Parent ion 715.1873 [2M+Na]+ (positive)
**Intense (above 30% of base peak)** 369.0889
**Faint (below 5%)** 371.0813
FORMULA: C17H18N2O4S
INSTRUMENT: Bruker timsTOF Pro 2
COLLISION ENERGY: 40 eV
CCS: 252.8
